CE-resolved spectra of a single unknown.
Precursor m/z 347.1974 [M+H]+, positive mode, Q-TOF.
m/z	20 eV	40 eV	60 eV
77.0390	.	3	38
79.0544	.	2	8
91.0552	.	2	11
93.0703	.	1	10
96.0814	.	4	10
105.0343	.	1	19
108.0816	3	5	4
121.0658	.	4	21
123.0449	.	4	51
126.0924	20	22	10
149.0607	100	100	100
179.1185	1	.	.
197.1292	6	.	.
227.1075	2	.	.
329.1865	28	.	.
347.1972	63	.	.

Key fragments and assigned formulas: 329.1865 C19H25N2O3+; 149.0607 C9H9O2+; 126.0924 C7H12NO+; 123.0449 C7H7O2+; 121.0658 C8H9O+; 105.0343 C7H5O+; 91.0552 C7H7+; 77.0390 C6H5+. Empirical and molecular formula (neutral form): C19H26N2O4. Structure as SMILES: CCN(Cc1ccc2c(c1)OCCO2)C(=O)CN1CC(O)C2(CC2)C1.
